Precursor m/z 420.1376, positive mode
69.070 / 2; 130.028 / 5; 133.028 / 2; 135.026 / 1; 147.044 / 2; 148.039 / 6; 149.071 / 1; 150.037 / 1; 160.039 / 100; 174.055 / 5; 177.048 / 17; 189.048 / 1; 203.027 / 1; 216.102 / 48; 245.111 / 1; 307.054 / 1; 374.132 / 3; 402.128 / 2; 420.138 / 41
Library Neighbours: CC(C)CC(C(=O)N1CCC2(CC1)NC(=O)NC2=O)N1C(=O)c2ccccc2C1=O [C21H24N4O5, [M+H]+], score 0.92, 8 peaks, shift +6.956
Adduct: [M+H]+
Neutral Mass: 419.1304
Formula: C23H21N3O3S
Fragments: 216.102 C13H14NO2+, 177.048 C9H9N2S+, 160.039 C9H6NO2+
Groups: amide, imide, benzene ring, thiazole
Smiles: CC(C)CC(C(=O)Nc1nc(-c2ccccc2)cs1)N1C(=O)c2ccccc2C1=O
Instrument: Orbitrap ID-X
Collision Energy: stepped or merged NCE 20/30/60
